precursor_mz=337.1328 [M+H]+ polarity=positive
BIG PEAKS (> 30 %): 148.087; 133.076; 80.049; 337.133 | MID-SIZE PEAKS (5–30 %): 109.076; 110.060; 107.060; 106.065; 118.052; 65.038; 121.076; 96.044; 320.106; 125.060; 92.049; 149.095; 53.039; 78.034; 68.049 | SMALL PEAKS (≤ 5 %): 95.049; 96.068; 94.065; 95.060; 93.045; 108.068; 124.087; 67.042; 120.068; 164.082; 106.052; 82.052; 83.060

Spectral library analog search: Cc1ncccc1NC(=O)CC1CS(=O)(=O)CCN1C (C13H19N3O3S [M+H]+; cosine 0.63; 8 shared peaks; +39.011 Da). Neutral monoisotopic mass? 336.1256. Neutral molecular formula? C15H20N4O3S. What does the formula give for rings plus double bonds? 8. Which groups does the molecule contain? methoxy; primary amine; sulfonamide; benzene ring; pyrrolidine; imidazole. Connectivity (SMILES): COc1cccc(S(=O)(=O)N2CC(N)C(c3cn(C)cn3)C2)c1. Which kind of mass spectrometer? Orbitrap ID-X, MSn scans merged into one pseudo-MS2. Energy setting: stepped or merged NCE 20/30/40/45/60.
